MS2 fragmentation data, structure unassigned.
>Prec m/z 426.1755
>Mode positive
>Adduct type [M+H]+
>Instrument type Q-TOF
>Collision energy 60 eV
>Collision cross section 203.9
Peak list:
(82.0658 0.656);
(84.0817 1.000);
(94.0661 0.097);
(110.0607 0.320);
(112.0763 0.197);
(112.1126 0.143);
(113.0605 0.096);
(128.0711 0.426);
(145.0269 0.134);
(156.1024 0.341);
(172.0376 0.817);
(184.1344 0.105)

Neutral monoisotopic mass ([M+H]+): 426.1755 - 1.0073 = 425.1682 Da
Accurate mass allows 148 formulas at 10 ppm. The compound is C19H22F3N5O3 (+1.8 ppm, 10 rings plus double bonds).
Peak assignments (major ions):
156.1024 C8H14NO2+, loss of C11H9F3N4O
145.0269 C7H4F3+, loss of C12H19N5O3
128.0711 C6H10NO2+, loss of C13H13F3N4O
112.1126 C7H14N+, loss of C12H9F3N4O3
112.0763 C6H10NO+, loss of C13H13F3N4O2
84.0817 C5H10N+, loss of C14H13F3N4O3; tetrahydropyridinium (piperidine type)
82.0658 C5H8N+, loss of C14H15F3N4O3
Proposed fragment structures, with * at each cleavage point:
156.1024 *N1CCC(C(=O)OCC)CC1
145.0269 *c1cccc(C(F)(F)F)c1
128.0711 *OC(=O)C1CCN(*)CC1
84.0817 *C1CCN(*)CC1
Spectrum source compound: CCOC(=O)C1CCN(C(=O)C(C)n2nnc(-c3cccc(C(F)(F)F)c3)n2)CC1, C19H22F3N5O3.
Mirror-image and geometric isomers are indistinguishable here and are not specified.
